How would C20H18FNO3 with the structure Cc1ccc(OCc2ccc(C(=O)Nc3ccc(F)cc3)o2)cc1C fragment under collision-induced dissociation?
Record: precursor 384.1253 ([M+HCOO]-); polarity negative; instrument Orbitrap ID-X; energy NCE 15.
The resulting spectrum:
ProductMz;Int.;Annotation
44.9976;38;
61.9877;359;
217.0540;123;C12H8FNO2-
338.1200;1000;C20H17FNO3-
